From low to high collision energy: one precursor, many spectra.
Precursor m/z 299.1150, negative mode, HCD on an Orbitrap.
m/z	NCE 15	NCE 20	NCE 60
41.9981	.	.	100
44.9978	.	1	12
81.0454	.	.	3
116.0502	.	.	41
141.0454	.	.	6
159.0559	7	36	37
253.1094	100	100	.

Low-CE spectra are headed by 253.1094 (C14H13N4O-); high-CE spectra are headed by 41.9981 (CNO-).
ADDUCT: [M+HCOO]-
FRAGMENTS: 253.1094 C14H13N4O-; 159.0559 C9H7N2O-; 116.0502 C8H6N-; 41.9981 CNO-
FORMULA: C14H14N4O
SMILES: Cc1cc(CNC(=O)c2cc3ccccc3[nH]2)n[nH]1
